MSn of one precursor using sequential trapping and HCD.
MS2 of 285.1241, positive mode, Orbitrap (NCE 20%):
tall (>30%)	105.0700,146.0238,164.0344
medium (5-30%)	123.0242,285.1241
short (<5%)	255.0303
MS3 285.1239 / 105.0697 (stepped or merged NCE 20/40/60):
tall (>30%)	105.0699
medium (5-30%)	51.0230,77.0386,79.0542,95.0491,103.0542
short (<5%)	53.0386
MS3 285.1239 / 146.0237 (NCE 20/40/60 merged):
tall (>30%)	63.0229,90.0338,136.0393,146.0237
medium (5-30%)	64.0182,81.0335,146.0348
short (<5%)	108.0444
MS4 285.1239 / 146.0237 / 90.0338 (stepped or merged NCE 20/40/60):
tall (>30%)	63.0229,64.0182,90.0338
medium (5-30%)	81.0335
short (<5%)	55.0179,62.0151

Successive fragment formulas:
C16H17N2O3+, minus C8H8N2O3 gives C8H9+
C16H17N2O3+, minus C8H13NO gives C8H4NO2+, minus C2O2 gives C6H4N+
1. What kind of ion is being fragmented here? [M+H]+
2. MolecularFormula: C16H16N2O3
3. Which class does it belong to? Benzenoids > Benzene and substituted derivatives > Benzoic acids and derivatives
4. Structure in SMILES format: O=C(NO)c1cccc(C(=O)NCCc2ccccc2)c1
